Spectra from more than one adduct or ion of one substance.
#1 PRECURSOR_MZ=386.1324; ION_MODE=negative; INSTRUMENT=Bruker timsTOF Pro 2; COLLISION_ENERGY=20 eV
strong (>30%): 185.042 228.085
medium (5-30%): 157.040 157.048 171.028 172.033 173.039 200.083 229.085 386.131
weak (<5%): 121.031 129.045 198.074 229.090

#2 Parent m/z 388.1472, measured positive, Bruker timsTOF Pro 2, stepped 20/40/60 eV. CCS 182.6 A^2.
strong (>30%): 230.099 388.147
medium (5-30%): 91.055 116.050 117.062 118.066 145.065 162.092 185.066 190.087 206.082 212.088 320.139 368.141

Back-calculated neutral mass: 387.1397 from 386.1324 as [M-H]-; 387.1399 from 388.1472 as [M+H]+.
Give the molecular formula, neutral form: C20H19F2N3O3. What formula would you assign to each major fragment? from the [M-H]- precursor, 228.085 C11H12F2NO2-, 200.083 C11H10N3O-, 185.042 C9H7F2O2-, 171.028 C8H5F2O2-, 157.040 C9H5N2O-. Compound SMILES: N#Cc1cccc(CNC(=O)N2CCOC(c3cccc(OC(F)F)c3)C2)c1.
